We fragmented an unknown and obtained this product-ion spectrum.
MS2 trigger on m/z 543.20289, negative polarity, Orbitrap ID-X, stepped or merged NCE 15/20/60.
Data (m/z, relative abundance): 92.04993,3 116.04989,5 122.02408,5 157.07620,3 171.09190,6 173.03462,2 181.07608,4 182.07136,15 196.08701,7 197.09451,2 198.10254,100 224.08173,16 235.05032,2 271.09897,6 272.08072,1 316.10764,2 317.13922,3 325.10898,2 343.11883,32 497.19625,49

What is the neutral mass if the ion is [M+HCOO]-? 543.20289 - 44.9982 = 498.2047 Da.
Accurate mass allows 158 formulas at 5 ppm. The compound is C32H26N4O2 (-1.8 ppm, 22 rings plus double bonds).
What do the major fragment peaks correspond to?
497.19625 C32H25N4O2-, loss of formic acid from the adduct (CH2O2)
343.11883 C20H15N4O2-, loss of C13H12O2
224.08173 C13H10N3O-, loss of C20H17NO3
198.10254 C12H12N3-, loss of C21H15NO4
196.08701 C12H10N3-, loss of C21H17NO4
182.07136 C11H8N3-, loss of C22H19NO4
181.07608 C12H9N2-, loss of C21H18N2O4
171.09190 C11H11N2-, loss of C22H16N2O4
116.04989 C8H6N-, loss of C25H21N3O4
Cleaved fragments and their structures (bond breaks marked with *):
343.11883 *C(=O)Nc1ccc(C(=O)N2CCc3[nH]c(C)nc3-c3ccccc32)cc1
224.08173 *C(=O)N1CCc2[nH]c(C)nc2-c2ccccc21
198.10254 *N1CCc2[nH]c(C)nc2-c2ccccc21
196.08701 *N1CCc2[nH]c(C)nc2-c2ccccc21
Hit: Conivaptan, C32H26N4O2, Cc1nc2c([nH]1)CCN(C(=O)c1ccc(NC(=O)c3ccccc3-c3ccccc3)cc1)c1ccccc1-2
